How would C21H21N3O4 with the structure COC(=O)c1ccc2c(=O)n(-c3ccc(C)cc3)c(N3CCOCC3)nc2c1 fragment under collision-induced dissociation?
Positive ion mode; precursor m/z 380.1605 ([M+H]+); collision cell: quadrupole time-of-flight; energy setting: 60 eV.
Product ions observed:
90.0471 → 23 "C7H6+", 91.0550 → 71 "C7H7+", 116.0504 → 23, 117.0581 → 61, 120.0453 → 57,
159.0924 → 19, 204.0645 → 16, 205.0766 → 56 "C14H9N2+", 206.0837 → 52, 207.0672 → 15,
233.0714 → 100 "C15H9N2O+", 234.0785 → 87, 261.0653 → 23 "C16H9N2O2+", 266.0824 → 16, 278.0698 → 18,
293.0925 → 83 "C17H13N2O3+"
Ion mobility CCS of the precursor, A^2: 193.6
